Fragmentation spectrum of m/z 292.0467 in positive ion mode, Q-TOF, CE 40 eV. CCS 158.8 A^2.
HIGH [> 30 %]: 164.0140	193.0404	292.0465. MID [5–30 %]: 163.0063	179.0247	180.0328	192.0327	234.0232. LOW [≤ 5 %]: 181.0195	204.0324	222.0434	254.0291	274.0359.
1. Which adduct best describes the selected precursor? [M+H]+
2. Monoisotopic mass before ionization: 291.0386
3. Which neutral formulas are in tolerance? C11H14FNO3S2 (-1.7 ppm), C11H9ClF3N3O (+2.7 ppm), C10H14Cl2F3NO (-3.5 ppm), C13H10ClN3O3 (-5.7 ppm); 50 CHNOPSFCl formulas within 10 ppm
4. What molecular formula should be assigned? C11H9ClF3N3O
5. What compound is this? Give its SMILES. OC(CNc1ccc2cc(Cl)cnc2n1)C(F)(F)F
